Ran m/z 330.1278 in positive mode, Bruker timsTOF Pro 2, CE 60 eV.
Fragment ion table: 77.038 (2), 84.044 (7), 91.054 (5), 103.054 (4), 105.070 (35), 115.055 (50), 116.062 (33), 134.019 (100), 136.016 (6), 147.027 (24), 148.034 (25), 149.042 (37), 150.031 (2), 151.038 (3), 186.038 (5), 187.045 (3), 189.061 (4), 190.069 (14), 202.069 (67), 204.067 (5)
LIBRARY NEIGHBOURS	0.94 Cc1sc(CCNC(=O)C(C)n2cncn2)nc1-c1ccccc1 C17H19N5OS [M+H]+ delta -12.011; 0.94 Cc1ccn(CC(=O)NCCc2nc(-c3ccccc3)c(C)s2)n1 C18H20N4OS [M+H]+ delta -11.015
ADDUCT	[M+H]+
FORMULA	C17H19N3O2S
DIAGNOSTIC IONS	77.038 = phenyl
SMILES	Cc1sc(CCNC(=O)C2CCC(=O)N2)nc1-c1ccccc1
